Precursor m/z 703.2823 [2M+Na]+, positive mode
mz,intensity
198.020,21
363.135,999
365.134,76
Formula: C16H24N2O4S
Groups: sulfone; urea; benzene ring
Smiles: CCOc1ccc(CN(C)C(=O)NCC2CCS(=O)(=O)C2)cc1
Instrument: Bruker timsTOF Pro 2
Collision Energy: 20/40/60 eV combined
Ccs: 259.9
